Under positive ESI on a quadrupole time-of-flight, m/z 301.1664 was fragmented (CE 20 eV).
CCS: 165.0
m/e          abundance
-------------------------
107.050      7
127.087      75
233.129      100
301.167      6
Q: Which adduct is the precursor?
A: [M+H]+
Q: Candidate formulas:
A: C11H23F3N4S (-1.4 ppm), C16H20N4O2 (+1.7 ppm), C14H25N2O3P (-3.9 ppm), C12H26ClFN2O3 (-8.2 ppm); 26 CHNOPSFCl formulas within 10 ppm
Q: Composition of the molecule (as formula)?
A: C16H20N4O2
Q: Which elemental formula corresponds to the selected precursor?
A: C16H21N4O2+
Q: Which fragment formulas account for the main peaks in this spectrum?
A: 233.129 C13H17N2O2+, 127.087 C6H11N2O+, 107.050 C7H7O+
Q: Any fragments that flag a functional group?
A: 107.050 = hydroxybenzyl
Q: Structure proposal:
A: O=C(NCCn1ccnc1)N(Cc1ccc(O)cc1)C1CC1
